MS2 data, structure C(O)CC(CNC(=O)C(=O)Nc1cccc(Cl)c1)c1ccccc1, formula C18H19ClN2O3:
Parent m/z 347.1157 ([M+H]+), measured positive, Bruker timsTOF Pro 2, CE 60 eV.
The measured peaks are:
Strong (30-100%): 91.0544 [C7H7+]
Medium (5-30%): 93.0576 [C6H7N+] / 110.9998 [C6H4Cl+] / 115.0546 [C9H7+] / 116.0623 [C9H8+] / 126.0110 [C6H5ClN+] / 129.0706 [C10H9+] / 131.0858 [C10H11+]
CCS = 187.5
